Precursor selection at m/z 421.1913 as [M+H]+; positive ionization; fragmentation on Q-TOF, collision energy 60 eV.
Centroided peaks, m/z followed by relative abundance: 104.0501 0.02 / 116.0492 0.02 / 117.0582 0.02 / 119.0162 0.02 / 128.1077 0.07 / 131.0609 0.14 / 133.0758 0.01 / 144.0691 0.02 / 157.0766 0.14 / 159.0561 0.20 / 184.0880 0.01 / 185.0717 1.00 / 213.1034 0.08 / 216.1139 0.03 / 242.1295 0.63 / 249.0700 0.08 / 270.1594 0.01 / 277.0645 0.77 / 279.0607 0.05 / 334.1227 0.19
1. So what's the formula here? C20H28N4O4S
2. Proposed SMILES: Cc1nc2cc(C(=O)NC(C)CN3CCOCC3)ccc2n1C1CCS(=O)(=O)C1
